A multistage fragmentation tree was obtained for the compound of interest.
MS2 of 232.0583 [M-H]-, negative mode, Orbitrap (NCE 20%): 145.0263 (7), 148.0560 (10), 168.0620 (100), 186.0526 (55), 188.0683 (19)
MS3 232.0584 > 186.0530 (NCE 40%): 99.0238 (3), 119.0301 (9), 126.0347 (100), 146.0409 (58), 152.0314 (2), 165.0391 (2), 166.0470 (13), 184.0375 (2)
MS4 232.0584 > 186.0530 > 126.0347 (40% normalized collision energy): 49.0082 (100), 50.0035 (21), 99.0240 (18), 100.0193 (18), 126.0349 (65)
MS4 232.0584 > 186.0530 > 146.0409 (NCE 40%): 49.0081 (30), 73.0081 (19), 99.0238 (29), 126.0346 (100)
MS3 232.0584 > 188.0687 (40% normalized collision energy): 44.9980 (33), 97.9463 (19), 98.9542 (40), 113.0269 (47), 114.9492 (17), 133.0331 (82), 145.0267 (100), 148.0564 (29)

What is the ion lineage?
C10H9F3NO2- -(CH2O2)-> C9H7F3N- -(F3H3)-> C9H4N-
C10H9F3NO2- -(CH2O2)-> C9H7F3N- -(F2H2)-> C9H5FN-
C10H9F3NO2- -(CO2)-> C9H9F3N-
Formula: C10H10F3NO2. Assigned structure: CNC(C(=O)O)c1ccc(C(F)(F)F)cc1.
